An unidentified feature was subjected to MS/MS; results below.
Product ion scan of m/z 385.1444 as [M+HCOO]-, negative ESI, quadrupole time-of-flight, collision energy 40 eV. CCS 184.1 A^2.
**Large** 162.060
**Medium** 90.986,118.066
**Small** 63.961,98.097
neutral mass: 340.1457
precursor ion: C17H25N2O6S-
fragments: 162.060 C6H12NO2S-; 118.066 C8H8N-; 98.097 C6H12N-; 90.986 C2H3O2S-; 63.961 O2S-
formula: C16H24N2O4S
rdbe: 6
groups: methoxy; urea; benzene ring
smiles: COC(CNC(=O)N1CCS(=O)(=O)CCC1C)c1ccccc1
name: N-(2-methoxy-2-phenylethyl)-5-methyl-1,1-dioxo-1lambda6,4-thiazepane-4-carboxamide
